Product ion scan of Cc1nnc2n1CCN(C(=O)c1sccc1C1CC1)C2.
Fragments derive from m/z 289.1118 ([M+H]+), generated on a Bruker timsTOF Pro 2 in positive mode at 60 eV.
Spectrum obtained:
77.039=44.8%,79.055=55.4%,84.056=3.9% C3H6N3+,97.011=12.5% C5H5S+,110.072=8.4% C5H8N3+,121.012=3.8% C7H5S+,123.027=100.0% C7H7S+,137.083=5.0% C6H9N4+
CCS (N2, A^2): 168.1
